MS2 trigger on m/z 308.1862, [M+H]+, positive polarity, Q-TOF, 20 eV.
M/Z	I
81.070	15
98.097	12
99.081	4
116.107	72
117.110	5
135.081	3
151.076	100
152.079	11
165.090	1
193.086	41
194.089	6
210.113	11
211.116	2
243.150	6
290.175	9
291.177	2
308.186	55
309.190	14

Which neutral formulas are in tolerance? C10H25N7O2S (-0.4 ppm), C17H25NO4 (+1.8 ppm), C14H26FNO5 (-1.9 ppm), C10H22F5N5 (-2.0 ppm), C17H26ClN3 (-8.5 ppm); 16 CHNOPSFCl formulas within 10 ppm. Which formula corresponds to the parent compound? C17H25NO4. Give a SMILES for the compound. c1(OC)cc(CCC(=O)NC2CCC(O)CC2)ccc1OC.
